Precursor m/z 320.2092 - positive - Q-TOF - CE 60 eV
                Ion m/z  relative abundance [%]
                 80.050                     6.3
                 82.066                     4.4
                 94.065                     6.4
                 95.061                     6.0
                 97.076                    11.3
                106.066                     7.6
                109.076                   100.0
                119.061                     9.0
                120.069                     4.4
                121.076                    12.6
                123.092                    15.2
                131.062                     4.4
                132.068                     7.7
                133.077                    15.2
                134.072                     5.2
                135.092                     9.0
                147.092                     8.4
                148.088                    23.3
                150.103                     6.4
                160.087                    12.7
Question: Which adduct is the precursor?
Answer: [M+H]+
Question: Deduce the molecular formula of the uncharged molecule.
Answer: C16H25N5O2
Question: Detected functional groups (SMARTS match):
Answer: secondary amine; pyrazole
Question: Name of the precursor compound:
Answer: (2R,3S)-N-[(5-butyl-1,2,4-oxadiazol-3-yl)methyl]-2-(1,5-dimethyl-1H-pyrazol-4-yl)oxolan-3-amine
Question: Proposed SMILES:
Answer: CCCCc1nc(CNC2CCOC2c2cnn(C)c2C)no1
